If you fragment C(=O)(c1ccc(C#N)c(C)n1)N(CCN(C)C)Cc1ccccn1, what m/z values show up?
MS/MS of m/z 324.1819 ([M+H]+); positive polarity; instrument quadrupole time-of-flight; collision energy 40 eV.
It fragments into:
mz 92.0494 abund 46 C6H6N+, mz 117.0449 abund 100 C7H5N2+, mz 119.0608 abund 13 C7H7N2+, mz 134.0841 abund 15 C8H10N2+, mz 145.0398 abund 14 C8H5N2O+, mz 261.1134 abund 14 C16H13N4+, mz 279.1238 abund 15 C16H15N4O+
CCS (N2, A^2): 176.4
